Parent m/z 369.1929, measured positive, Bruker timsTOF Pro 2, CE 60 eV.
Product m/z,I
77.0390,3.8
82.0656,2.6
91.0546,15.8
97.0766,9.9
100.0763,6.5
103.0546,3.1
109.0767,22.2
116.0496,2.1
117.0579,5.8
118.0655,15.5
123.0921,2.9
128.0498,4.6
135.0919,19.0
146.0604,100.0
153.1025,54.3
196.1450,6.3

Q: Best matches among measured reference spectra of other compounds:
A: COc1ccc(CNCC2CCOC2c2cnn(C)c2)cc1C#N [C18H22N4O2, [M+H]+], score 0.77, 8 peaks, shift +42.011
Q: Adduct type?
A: [M+H]+
Q: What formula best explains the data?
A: C20H24N4O3
Q: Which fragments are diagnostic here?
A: 100.0763 = methylene-morpholinium; 91.0546 = benzyl/tropylium; 77.0390 = phenyl
Q: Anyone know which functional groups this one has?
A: amide, lactam, benzene ring, morpholine, pyrazole
Q: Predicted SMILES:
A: Cc1cc(C)n(CC2CN(C(=O)Cc3ccc4c(c3)NC(=O)C4)CCO2)n1
